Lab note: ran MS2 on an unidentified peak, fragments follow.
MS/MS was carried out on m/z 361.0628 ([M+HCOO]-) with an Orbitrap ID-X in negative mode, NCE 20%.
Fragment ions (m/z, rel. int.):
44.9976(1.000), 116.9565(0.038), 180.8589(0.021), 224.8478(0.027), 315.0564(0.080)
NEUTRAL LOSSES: CH2O2 (formic acid from the adduct) to 315.0564
FORMULA: C13H17ClN2O3S
SMILES: O=S(=O)(C1CC1)N1CCC(Oc2ccncc2Cl)CC1
